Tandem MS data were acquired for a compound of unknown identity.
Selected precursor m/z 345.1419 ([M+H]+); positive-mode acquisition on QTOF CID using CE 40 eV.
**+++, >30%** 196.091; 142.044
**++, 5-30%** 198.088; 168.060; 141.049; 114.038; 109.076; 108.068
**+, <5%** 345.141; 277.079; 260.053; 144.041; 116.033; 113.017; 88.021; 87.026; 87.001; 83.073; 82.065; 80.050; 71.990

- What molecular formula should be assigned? C14H24N4O2S2
- Report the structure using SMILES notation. C1CCC(NS(=O)(=O)C2CCCN(c3nc(CC)ns3)C2)C1
